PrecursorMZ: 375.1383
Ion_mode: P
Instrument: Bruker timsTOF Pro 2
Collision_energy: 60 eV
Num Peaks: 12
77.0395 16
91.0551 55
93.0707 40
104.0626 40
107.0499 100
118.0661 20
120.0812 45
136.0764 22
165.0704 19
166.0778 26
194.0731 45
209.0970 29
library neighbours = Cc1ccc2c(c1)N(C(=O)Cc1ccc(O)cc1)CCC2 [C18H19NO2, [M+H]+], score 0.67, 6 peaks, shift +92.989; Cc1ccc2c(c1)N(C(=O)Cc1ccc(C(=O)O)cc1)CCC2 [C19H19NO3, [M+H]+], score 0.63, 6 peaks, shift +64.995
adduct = [M+H]+
candidate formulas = C19H22N2O4S (+2.7 ppm), C13H24F2N2O6S (-3.4 ppm), C16H24ClFN4OS (-8.9 ppm), C15H18N8O2S (+9.8 ppm); 113 CHNOPSFCl formulas within 10 ppm
formula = C19H22N2O4S
precursor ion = C19H23N2O4S+
smiles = CS(=O)Cc1ccc(CNC(=O)CNC(=O)Cc2ccc(O)cc2)cc1
